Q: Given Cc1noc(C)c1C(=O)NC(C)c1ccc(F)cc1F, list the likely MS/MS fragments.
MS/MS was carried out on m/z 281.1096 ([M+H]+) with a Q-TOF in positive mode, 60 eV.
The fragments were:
(74.015,7) [C6H2+] (75.023,22) [C6H3+] (82.029,5) (95.030,13) (101.039,100) [C8H5+] (115.036,5) [C6H5F2+]
(121.046,27) (129.046,7) (141.052,10) [C8H7F2+]
Ion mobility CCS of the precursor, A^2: 160.5
